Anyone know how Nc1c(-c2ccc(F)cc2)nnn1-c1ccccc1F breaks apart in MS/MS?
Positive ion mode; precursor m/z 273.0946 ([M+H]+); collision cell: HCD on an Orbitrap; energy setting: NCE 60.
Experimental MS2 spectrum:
ABUNDANT (> 30 %): m/z 97.0445, 107.0289, 113.0395, 122.0398, 123.0350, 124.0555, 137.0507, 229.0698
